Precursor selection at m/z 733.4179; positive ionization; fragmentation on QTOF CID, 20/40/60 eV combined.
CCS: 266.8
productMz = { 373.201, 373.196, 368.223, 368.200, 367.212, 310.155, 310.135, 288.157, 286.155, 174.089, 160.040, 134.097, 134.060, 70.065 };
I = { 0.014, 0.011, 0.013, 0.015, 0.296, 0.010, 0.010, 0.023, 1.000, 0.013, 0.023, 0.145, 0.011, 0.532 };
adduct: [2M+H]+
neutral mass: 366.2056
formula: C21H26N4O2
fragments: 367.212 C21H27N4O2+; 286.155 C16H20N3O2+; 134.097 C9H12N+; 70.065 C4H8N+
groups: amide, urea, benzene ring, pyrrolidine
smiles: Cn1cccc1C1CCCN1C(=O)NCc1cccc(C(=O)NC2CC2)c1
